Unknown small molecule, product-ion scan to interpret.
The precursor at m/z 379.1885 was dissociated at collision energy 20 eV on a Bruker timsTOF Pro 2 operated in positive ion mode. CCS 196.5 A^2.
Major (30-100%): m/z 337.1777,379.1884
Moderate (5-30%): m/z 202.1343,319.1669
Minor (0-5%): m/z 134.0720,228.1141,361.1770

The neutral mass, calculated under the [M+H]+ assumption, is 379.1885 - 1.0073 = 378.1812 Da.
Elemental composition C20H22N6O2 (+2.1 ppm, RDBE 13), picked from 80 formulas within 10 ppm.
Annotated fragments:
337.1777 C18H21N6O+, loss of ketene (C2H2O)
319.1669 C18H19N6+, loss of C2H4O2
228.1141 C13H14N3O+, loss of C7H9N3O
202.1343 C12H16N3+, loss of C8H7N3O2
134.0720 C7H8N3+, loss of C13H15N3O2
Fragment-to-structure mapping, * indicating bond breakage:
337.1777 *Nc1cccnc1NC(=O)c1nc(C)n(-c2ccccc2C(C)C)n1
228.1141 *C(=O)c1nc(C)n(-c2ccccc2C(C)C)n1
202.1343 *c1nc(C)n(-c2ccccc2C(C)C)n1
Everything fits CC(=O)Nc1cccnc1NC(=O)c1nc(C)n(-c2ccccc2C(C)C)n1, a C20H22N6O2 molecule.
